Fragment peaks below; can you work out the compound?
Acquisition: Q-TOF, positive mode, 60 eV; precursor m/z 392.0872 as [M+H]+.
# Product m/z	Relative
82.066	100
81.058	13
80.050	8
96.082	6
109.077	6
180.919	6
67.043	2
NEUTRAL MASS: 391.0791
PRECURSOR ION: C15H23ClN3O3S2+
FRAGMENTS: 109.077 C6H9N2+; 96.082 C6H10N+; 82.066 C5H8N+; 81.058 C5H7N+; 80.050 C5H6N+
FORMULA: C15H22ClN3O3S2
RDBE: 6
GROUPS: amide, tertiary amine, sulfonamide, piperidine, pyrrolidine, thiophene, aryl chloride
SMILES: CN(C)C(=O)CN1C2CCC1CC(NS(=O)(=O)c1sccc1Cl)C2
